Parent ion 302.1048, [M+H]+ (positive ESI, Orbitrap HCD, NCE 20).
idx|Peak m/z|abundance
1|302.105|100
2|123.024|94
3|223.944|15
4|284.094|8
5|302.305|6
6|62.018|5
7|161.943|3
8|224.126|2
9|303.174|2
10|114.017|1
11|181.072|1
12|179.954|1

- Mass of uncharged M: 301.0975
- MolecularFormula: C14H12FN5O2
- Give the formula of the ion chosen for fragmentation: C14H13FN5O2+
- Which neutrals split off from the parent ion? H2O (water) to 284.094
- Total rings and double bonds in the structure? 11
- Substructure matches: amide; benzene ring; pyrimidine; aryl fluoride
- Proposed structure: Cc1nc2nc(NC(=O)c3ccccc3F)[nH]n2c(=O)c1C
